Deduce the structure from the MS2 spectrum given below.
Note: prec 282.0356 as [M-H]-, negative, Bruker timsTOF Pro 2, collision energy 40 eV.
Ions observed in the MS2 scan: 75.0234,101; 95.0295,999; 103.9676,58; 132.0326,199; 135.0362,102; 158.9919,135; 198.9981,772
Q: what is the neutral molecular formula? C11H10FN3O3S. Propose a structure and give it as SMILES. C1CC1c1nnc(NS(=O)(=O)c2ccccc2F)o1. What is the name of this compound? N-(5-cyclopropyl-1,3,4-oxadiazol-2-yl)-2-fluorobenzene-1-sulfonamide.
